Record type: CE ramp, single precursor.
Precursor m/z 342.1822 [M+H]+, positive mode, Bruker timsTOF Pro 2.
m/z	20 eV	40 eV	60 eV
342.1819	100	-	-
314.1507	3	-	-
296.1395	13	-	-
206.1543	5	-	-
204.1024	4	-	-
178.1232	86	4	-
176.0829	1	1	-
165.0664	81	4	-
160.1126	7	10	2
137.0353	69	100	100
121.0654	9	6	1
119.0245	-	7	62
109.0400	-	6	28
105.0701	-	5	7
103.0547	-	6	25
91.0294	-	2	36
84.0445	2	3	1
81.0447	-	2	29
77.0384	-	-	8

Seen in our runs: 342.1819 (C19H24N3O3+) tops the low-energy scan, 137.0353 (C6H5N2O2+) tops the high-energy scan.
FRAGMENTS: 296.1395 C17H18N3O2+, 178.1232 C11H16NO+, 165.0664 C8H9N2O2+, 137.0353 C6H5N2O2+, 119.0245 C6H3N2O+, 109.0400 C5H5N2O+, 103.0547 C8H7+, 91.0294 C5H3N2+
FORMULA: C19H23N3O3
SMILES: CCOc1ncccc1NC(=O)N1CC(C)OC(c2ccccc2)C1
